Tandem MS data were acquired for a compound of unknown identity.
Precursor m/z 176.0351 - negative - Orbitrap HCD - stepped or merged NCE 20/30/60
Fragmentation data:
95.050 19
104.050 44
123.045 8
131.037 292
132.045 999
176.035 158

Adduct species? [M-H]-
Monoisotopic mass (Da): 177.0426
Which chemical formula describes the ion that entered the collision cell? C9H6NO3-
Label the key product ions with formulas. 132.045 C8H6NO-; 131.037 C8H5NO-; 104.050 C7H6N-
m/z 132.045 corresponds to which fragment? C8H6NO-
Losses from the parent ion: CO2 (carbon dioxide) to 132.045
What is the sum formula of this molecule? C9H7NO3
Unsaturation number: 7
Notes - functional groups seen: carboxylic acid, phenol, benzene ring, indole
Structure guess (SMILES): O=C(O)c1c[nH]c2cc(O)ccc12
